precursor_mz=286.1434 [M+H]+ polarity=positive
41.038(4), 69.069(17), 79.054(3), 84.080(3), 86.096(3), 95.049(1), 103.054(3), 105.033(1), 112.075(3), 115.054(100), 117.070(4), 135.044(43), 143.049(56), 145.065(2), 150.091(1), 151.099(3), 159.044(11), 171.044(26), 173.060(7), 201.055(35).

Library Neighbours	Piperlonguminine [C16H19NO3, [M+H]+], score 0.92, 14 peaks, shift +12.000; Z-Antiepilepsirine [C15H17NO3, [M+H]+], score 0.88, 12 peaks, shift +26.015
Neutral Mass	285.1365
Candidate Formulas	C17H19NO3 (-1.3 ppm), C11H20N5O2P (+2.3 ppm), C10H16FN7O2 (+4.1 ppm); 14 CHNOPSFCl formulas within 5 ppm
Formula	C17H19NO3
Precursor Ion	C17H20NO3+
Fragments	143.049 C10H7O+, 135.044 C8H7O2+, 115.054 C9H7+
Diagnostic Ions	84.080 = tetrahydropyridinium (piperidine type)
Rdbe	9
Class	Alkaloids and derivatives
Np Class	Alkaloids; Lysine alkaloids
Smiles	O=C(C=CC=Cc1ccc2c(c1)OCO2)N1CCCCC1
Name	piperine
Main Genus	Piper
Instrument	Orbitrap ID-X
Collision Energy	60% (normalized)
